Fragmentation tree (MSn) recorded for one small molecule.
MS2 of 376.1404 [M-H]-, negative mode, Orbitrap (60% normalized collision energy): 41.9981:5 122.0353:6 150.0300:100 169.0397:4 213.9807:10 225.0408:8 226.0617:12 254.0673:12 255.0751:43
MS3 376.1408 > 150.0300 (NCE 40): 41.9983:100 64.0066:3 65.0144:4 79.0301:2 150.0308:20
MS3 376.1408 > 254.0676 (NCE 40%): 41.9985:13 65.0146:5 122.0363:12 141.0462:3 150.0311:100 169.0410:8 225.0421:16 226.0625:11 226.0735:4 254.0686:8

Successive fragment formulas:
C20H18N5O3- -(C14H14N2O)-> C6H4N3O2-
C20H18N5O3- -(C8H10O)-> C12H8N5O2-
FORMULA: C20H19N5O3
SMILES: COc1ccc(Cn2c(=O)n(C)c(=O)c3c(Nc4ccccc4)[nH]nc32)cc1
